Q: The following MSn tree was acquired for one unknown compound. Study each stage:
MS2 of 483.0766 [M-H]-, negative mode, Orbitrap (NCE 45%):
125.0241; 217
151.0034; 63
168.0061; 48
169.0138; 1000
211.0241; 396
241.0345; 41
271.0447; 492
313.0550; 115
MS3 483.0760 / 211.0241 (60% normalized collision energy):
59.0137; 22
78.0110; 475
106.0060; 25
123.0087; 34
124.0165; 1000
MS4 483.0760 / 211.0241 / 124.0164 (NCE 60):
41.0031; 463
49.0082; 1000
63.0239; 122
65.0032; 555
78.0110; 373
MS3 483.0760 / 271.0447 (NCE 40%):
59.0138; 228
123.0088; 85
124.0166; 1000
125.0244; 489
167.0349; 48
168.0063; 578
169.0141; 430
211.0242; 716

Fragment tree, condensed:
C20H19O14-, minus C11H12O8 gives C9H7O6-, minus C3H3O3 gives C6H4O3-
C20H19O14-, minus C9H8O6 gives C11H11O8-
FORMULA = C20H20O14
NP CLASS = Shikimates and Phenylpropanoids; Phenolic acids (C6-C1)
SMILES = O=C(OCC1OC(OC(=O)c2cc(O)c(O)c(O)c2)C(O)C(O)C1O)c1cc(O)c(O)c(O)c1
